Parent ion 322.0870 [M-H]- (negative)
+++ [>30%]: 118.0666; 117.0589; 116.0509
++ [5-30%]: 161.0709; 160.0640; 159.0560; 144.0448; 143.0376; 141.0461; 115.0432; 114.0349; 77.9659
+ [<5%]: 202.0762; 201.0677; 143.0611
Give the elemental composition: C14H17N3O4S. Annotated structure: O=C1CC(c2ccc(NS(=O)(=O)N3CCC3)cc2)CC(=O)N1. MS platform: Bruker timsTOF Pro 2. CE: 60 eV. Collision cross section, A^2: 178.0.
